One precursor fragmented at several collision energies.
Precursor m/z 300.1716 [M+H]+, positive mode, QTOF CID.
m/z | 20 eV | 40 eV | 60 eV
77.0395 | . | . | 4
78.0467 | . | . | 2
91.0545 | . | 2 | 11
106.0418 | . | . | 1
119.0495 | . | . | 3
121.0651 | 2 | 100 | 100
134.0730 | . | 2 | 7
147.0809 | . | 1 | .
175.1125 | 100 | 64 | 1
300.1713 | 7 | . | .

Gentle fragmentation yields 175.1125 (C12H15O+) as the main ion, while stronger fragmentation makes 121.0651 (C8H9O+) the main ion.
Q: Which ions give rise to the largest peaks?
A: 175.1125 C12H15O+, 121.0651 C8H9O+, 91.0545 C7H7+
Q: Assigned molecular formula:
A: C17H21N3O2
Q: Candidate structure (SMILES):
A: COc1ccc(C2(C(=O)NCc3cc[nH]n3)CCCC2)cc1
